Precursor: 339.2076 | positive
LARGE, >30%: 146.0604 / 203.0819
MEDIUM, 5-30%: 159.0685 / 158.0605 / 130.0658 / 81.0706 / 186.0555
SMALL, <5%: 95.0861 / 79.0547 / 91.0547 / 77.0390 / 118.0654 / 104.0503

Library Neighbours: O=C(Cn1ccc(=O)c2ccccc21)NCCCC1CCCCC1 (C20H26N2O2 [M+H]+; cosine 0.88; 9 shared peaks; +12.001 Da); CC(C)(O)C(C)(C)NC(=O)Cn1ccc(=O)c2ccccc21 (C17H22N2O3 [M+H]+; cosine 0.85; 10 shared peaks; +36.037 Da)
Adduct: [M+H]+
Candidate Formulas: C16H29F3N2S (-0.1 ppm), C19H31O3P (-2.2 ppm), C21H26N2O2 (+2.6 ppm), C11H24F2N8O2 (+3.8 ppm), C18H30ClF3 (+4.5 ppm); 30 CHNOPSFCl formulas within 10 ppm
Formula: C21H26N2O2
Smiles: CC1(C)C2CCC1(C)C(NC(=O)Cn1ccc(=O)c3ccccc31)C2
Instrument: Bruker timsTOF Pro 2
Collision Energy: 60 eV
Ccs: 187.8
